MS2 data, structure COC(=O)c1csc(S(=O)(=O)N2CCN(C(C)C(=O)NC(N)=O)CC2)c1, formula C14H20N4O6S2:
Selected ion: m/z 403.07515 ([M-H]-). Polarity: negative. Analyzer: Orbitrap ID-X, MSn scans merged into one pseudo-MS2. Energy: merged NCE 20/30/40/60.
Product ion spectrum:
over 30%: m/z 41.99815 [CNO-], 77.96531 [NO2S-], 141.00151 [C6H5O2S-], 360.06901 [C13H18N3O5S2-]
5 to 30%: m/z 64.96998 [HO2S-], 82.99599 [C4H3S-], 96.04526 [C5H6NO-], 219.97431 [C6H6NO4S2-], 289.03208 [C10H13N2O4S2-], 317.06331 [C12H17N2O4S2-], 343.04260 [C13H15N2O5S2-], 403.07532 [C14H19N4O6S2-]
